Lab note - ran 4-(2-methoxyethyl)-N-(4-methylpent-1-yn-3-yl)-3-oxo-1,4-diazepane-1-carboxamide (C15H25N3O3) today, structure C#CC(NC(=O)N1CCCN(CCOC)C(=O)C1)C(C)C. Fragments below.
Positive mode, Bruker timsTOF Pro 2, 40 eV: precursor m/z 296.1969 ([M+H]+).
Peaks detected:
Peak: 102.0916 / 100 (C5H12NO+); Peak: 88.0762 / 75 (C4H10NO+); Peak: 141.1025 / 57 (C7H13N2O+); Peak: 70.0655 / 22 (C4H8N+); Peak: 171.1131 / 22 (C8H15N2O2+); Peak: 139.0868 / 14 (C7H11N2O+); Peak: 72.0815 / 6 (C4H10N+); Peak: 145.1338 / 5 (C7H17N2O+); Peak: 113.0710 / 5 (C5H9N2O+); Peak: 142.0859 / 4 (C7H12NO2+); Peak: 114.0918 / 4 (C6H12NO+)
CCS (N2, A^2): 247.0
